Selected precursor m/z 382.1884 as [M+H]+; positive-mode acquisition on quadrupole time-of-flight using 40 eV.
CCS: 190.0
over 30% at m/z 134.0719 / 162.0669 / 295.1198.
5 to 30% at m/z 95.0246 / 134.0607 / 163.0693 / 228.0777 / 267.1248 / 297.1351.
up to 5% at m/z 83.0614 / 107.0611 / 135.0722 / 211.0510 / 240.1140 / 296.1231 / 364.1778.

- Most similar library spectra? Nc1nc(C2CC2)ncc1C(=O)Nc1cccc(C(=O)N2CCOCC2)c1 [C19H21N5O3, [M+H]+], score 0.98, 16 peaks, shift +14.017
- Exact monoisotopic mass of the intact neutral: 381.1801
- What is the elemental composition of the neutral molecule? C20H23N5O3
- Fragment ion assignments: 295.1198 C16H15N4O2+, 267.1248 C15H15N4O+, 162.0669 C8H8N3O+, 134.0719 C7H8N3+, 134.0607 C8H8NO+
- Exam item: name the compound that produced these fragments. 4-amino-2-cyclopropyl-N-[4-methyl-3-(morpholine-4-carbonyl)phenyl]pyrimidine-5-carboxamide
- Translate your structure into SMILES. Cc1ccc(NC(=O)c2cnc(C3CC3)nc2N)cc1C(=O)N1CCOCC1
